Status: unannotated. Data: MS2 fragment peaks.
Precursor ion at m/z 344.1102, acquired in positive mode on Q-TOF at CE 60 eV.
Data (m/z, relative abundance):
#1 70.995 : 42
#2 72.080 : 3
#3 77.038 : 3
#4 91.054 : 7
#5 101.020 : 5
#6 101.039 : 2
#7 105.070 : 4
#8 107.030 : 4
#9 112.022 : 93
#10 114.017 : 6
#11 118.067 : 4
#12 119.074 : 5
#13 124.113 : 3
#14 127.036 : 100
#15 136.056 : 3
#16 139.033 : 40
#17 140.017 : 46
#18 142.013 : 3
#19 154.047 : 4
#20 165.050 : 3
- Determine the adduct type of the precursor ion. [M+H]+
- Exact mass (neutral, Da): 343.1024
- MS2 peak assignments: 140.017 C6H6NOS+, 139.033 C6H7N2S+, 112.022 C5H6NS+, 91.054 C7H7+, 70.995 C3H3S+
- Identify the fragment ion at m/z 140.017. C6H6NOS+
- Assign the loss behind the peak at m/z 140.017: C8H16N2O2S
- Molecular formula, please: C14H21N3O3S2
- Please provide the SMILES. Cc1nc(C)c(C(=O)NC2CS(=O)(=O)CC2N2CCCC2)s1
- Exam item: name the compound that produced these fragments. N-[1,1-dioxo-4-(pyrrolidin-1-yl)-1lambda6-thiolan-3-yl]-2,4-dimethyl-1,3-thiazole-5-carboxamide
